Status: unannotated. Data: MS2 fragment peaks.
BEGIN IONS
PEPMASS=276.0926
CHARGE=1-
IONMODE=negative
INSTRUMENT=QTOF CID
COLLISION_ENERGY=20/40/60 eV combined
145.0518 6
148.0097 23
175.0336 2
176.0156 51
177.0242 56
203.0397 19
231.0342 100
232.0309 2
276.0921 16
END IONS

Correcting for [M-H]-, the parent compound comes out at 276.0926 + 1.0073 = 277.0999 Da.
Exam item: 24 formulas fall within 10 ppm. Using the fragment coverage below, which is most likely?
C12H21ClNO2P +0.1 ppm, 97%
C12H15N5OS +0.5 ppm, 100%
C9H13F2N5O3 +4.4 ppm, 98%
C14H16ClN3O +6.1 ppm, 80%
C12H12FN5O2 +8.6 ppm, 89%
Given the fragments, C12H15N5OS is the most plausible formula (+0.5 ppm; RDBE 8).
Explained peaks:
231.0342 C10H7N4OS-, loss of dimethylamine or ethylamine (C2H7N)
203.0397 C9H7N4S-, loss of C3H7NO
177.0242 C7H5N4S-, loss of C5H9NO
145.0518 C7H5N4-, loss of C5H9NOS
Suggested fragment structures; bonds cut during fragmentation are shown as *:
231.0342 *C(=O)C(C)Sc1n[nH]c(-c2ccccn2)n1
203.0397 *C(C)Sc1n[nH]c(-c2ccccn2)n1
177.0242 *Sc1n[nH]c(-c2ccccn2)n1
145.0518 *c1n[nH]c(-c2ccccn2)n1
It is N,N-dimethyl-2-{[5-(pyridin-2-yl)-1H-1,2,4-triazol-3-yl]sulfanyl}propanamide, C12H15N5OS; SMILES string S(c1n[nH]c(-c2ccccn2)n1)C(C)C(=O)N(C)C.
